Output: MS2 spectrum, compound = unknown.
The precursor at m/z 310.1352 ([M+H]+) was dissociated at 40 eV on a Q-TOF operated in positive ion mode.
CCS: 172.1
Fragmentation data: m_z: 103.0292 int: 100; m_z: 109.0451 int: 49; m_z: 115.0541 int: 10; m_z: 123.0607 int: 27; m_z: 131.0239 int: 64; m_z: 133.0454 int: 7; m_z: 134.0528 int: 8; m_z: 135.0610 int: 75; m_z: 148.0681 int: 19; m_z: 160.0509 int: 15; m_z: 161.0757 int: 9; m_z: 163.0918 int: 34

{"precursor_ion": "C18H17FN3O+", "formula": "C18H16FN3O", "rdbe": "12", "smiles": "CC1CCN(C(=O)c2ccc(C#N)cn2)C1c1cccc(F)c1"}
